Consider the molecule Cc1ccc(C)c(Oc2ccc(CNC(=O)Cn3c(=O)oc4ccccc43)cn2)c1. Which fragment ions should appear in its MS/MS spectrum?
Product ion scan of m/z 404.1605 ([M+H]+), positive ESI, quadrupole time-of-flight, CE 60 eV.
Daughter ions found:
above 30% of base peak: 77.039 [C6H5+],79.055 [C6H7+],103.055 [C8H7+],105.071 [C8H9+],132.081,154.066 [C11H8N+],168.081 [C12H10N+],169.089 [C12H11N+],182.061 [C12H8NO+],184.112 [C13H14N+],196.076 [C13H10NO+],197.084 [C13H11NO+],212.107 [C14H14NO+] | 5-30%: 142.076,148.040 [C8H6NO2+],152.063,167.081 [C8H11N2O2+],194.097 [C14H12N+],211.099,227.118 [C14H15N2O+]
